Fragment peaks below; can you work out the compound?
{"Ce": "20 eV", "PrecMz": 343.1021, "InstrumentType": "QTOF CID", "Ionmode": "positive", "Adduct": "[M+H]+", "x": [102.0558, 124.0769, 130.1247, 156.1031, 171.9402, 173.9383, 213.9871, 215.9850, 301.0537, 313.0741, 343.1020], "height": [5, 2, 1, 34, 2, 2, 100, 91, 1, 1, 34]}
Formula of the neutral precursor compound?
C15H23BrN2O2
Inferred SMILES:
COCC1CCCN(C(=O)c2cc(Br)cn2C(C)C)C1
